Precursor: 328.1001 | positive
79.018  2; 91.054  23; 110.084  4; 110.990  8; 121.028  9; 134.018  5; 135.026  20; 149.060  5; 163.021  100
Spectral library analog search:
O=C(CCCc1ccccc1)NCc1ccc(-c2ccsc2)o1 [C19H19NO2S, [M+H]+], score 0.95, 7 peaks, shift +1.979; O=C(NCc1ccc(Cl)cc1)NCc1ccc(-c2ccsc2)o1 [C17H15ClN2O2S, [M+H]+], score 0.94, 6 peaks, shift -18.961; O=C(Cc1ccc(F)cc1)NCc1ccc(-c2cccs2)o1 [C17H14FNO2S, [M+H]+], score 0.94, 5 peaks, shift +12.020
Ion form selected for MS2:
[M+H]+
Identify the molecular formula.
C18H17NO3S
What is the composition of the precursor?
C18H18NO3S+
Assign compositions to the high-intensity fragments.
163.021 C9H7OS+, 135.026 C8H7S+, 134.018 C8H6S+, 121.028 C7H5O2+, 91.054 C7H7+
Detected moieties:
amide; benzene ring; furan; thiophene
What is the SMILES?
CCOc1ccc(C(=O)NCc2ccc(-c3ccsc3)o2)cc1
Which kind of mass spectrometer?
Orbitrap ID-X
CE:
NCE 60%
